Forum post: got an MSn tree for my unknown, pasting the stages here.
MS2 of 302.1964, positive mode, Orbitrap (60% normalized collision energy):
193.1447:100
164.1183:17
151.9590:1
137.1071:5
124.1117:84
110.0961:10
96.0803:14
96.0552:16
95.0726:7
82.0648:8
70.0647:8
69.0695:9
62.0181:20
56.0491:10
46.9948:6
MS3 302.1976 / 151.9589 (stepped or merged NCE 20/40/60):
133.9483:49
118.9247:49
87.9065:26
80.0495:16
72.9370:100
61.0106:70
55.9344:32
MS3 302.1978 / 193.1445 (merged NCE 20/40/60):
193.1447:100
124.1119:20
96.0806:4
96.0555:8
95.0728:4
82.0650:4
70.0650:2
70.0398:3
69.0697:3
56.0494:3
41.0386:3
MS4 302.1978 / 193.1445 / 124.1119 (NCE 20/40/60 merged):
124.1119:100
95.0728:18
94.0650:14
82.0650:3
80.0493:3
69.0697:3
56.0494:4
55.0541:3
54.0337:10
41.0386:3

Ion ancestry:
C16H24N5O+, minus C6H7NO gives C10H17N4+, minus C2H3N3 gives C8H14N+
- What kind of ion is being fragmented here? [M+H]+
- Elemental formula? C16H23N5O
- Structure, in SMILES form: Cc1cc(OCC2CCN(CCn3nccn3)CC2)ccn1
